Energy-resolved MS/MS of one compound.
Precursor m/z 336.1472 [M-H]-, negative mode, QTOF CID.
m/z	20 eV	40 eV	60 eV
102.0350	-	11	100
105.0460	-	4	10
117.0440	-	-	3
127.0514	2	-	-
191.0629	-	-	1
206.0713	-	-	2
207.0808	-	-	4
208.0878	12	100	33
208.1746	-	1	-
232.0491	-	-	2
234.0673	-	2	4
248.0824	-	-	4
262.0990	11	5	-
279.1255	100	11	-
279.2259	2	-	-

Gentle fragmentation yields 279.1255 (C16H15N4O-) as the main ion, while stronger fragmentation makes 102.0350 (C7H4N-) the main ion.
Fragments	279.1255 C16H15N4O-; 262.0990 C16H12N3O-; 208.0878 C13H10N3-; 102.0350 C7H4N-
Formula	C18H19N5O2
Smiles	CNC(=O)NCCC(=O)Nc1ccc(-n2ncc3ccccc32)cc1
